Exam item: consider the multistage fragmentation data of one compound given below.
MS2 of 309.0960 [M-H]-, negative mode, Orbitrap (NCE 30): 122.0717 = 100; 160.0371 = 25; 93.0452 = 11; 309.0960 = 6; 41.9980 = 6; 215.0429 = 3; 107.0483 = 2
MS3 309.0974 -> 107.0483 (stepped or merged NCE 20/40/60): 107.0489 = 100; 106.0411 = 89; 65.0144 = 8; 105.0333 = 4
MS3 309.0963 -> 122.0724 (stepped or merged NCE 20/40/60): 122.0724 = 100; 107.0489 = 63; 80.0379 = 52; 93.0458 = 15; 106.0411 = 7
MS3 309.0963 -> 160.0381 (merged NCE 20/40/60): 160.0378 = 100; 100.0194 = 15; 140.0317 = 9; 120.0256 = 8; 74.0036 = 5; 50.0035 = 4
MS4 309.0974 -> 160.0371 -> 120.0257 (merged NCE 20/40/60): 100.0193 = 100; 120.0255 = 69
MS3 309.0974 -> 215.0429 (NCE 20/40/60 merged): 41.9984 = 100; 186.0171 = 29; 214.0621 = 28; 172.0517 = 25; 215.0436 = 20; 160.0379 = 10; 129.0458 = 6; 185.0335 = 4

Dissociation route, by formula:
C14H12F3N4O- -(C9H7F3NO)-> C5H5N3-
C14H12F3N4O- -(C8H4F3NO)-> C6H8N3-
C14H12F3N4O- -(C7H7N3O)-> C7H5F3N- -(F2H2)-> C7H3FN-
- Which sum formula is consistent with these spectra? C14H13F3N4O
- Translate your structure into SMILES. O=C(Nc1ccccc1C(F)(F)F)N1CCc2nc[nH]c2C1
- Which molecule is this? N-[2-(TRIFLUOROMETHYL)PHENYL]-1H,4H,5H,6H,7H-IMIDAZO[4,5-C]PYRIDINE-5-CARBOXAMIDE
